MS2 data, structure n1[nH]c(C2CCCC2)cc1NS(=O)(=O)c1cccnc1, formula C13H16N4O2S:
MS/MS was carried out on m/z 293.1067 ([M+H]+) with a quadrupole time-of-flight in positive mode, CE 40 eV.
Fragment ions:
over 30%: m/z 110.072 [C5H8N3+] / 151.111
5 to 30%: m/z 122.072 [C6H8N3+] / 123.080 / 132.056 / 144.012 [C5H6NO2S+] / 150.103 [C8H12N3+] / 229.145
Ion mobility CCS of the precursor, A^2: 171.6
